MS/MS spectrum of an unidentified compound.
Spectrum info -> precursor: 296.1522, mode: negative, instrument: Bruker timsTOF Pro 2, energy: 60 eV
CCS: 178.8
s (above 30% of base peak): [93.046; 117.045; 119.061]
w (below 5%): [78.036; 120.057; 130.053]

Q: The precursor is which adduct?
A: [M-H]-
Q: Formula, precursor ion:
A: C16H18N5O-
Q: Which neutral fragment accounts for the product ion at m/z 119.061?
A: C9H11N3O
Q: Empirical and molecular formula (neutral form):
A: C16H19N5O
Q: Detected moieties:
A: aniline nitrogen, urea, pyridine, piperidine
Q: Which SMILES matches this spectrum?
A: O=C(Nc1ccncc1)N1CCC(Nc2cccnc2)CC1
